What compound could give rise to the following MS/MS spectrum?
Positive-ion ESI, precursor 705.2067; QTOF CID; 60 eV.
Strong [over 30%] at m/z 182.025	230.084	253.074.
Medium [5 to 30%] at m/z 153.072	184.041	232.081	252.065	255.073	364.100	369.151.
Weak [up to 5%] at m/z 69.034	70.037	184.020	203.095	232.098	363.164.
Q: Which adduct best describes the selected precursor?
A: [2M+Na]+
Q: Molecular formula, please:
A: C16H20FNO4S
Q: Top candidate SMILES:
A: CC(C)(Oc1ccc(F)cc1)C(=O)N1CC2CS(=O)(=O)CC2C1
